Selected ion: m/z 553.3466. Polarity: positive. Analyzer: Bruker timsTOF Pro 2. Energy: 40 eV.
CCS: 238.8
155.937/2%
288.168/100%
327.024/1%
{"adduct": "[2M+Na]+", "formula": "C14H23N3O2", "fragments": "288.168 C14H23N3NaO2+", "rdbe": "5"}
